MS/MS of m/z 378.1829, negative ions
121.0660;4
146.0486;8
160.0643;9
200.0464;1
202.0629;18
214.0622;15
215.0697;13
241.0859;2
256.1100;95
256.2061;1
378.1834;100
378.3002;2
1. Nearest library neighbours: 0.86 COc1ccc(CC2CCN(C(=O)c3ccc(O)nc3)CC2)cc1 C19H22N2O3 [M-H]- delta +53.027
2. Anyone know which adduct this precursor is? [M-H]-
3. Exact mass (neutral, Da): 379.1896
4. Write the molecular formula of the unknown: C22H25N3O3
5. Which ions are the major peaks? 256.1100 C14H14N3O2-, 214.0622 C11H8N3O2-, 202.0629 C10H8N3O2-, 146.0486 C8H6N2O-, 121.0660 C8H9O-
6. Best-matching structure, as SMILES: Cc1cccc(C)c1OC1CCN(C(=O)c2ccc3c(c2)[nH]c(=O)n3C)CC1
7. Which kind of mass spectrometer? Bruker timsTOF Pro 2
8. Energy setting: stepped 20/40/60 eV
9. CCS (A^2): 207.4
